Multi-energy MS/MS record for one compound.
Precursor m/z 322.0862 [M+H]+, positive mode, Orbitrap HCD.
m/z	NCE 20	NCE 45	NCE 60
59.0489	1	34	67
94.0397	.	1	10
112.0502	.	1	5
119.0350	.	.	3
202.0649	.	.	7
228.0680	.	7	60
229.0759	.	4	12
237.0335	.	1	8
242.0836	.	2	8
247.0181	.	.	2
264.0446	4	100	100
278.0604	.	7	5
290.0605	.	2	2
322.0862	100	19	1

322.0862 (C14H14ClFN5O+) rules the low-energy spectrum, and 264.0446 (C11H8ClFN5+) rules the high-energy one.
FRAGMENTS: 264.0446 C11H8ClFN5+; 228.0680 C11H7FN5+; 59.0489 C3H7O+
FORMULA: C14H13ClFN5O
SMILES: c12ncnc(Nc3ccc(Cl)c(F)c3)c1ncn2CCOC
